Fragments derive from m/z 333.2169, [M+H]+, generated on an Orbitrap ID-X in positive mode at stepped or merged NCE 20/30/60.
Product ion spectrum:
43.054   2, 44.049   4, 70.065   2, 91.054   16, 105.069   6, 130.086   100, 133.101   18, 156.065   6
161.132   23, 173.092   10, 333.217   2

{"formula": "C19H28N2O3", "smiles": "c1cc(C(CC)NC(=O)N2CC3COCC(C2)O3)ccc1C(C)C"}
